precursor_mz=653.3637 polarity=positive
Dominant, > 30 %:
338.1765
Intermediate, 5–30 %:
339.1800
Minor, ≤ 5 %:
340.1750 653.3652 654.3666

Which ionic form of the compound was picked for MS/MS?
[2M+Na]+
neutral_monoisotopic_mass:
315.1868
Predicted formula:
C16H29NO3S
Give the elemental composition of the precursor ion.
C32H58N2NaO6S2+
Peak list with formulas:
338.1765 C16H29NNaO3S+
Which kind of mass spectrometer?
Bruker timsTOF Pro 2
Collision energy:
20 eV
CCS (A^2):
248.4
